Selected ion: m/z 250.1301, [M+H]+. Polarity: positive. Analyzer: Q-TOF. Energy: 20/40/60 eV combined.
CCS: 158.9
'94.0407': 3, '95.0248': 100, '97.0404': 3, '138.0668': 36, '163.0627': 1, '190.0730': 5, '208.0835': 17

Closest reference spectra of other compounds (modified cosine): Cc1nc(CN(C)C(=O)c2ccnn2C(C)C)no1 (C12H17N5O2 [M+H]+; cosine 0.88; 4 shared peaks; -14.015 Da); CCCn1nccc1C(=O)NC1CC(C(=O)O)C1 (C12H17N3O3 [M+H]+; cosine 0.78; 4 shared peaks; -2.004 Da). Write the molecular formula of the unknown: C11H15N5O2. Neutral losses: C3H6 (propene) to 208.0835. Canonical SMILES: CC(NC(=O)c1ccnn1C(C)C)c1ncon1.
